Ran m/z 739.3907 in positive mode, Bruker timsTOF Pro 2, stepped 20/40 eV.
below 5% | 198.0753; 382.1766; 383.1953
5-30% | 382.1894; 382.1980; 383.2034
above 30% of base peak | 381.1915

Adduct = [2M+Na]+
Formula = C19H26N4O3
